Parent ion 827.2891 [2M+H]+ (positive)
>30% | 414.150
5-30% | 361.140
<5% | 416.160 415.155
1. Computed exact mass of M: 413.1409
2. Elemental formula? C21H23N3O4S
3. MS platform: Bruker timsTOF Pro 2
4. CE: 20 eV
5. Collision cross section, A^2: 256.5
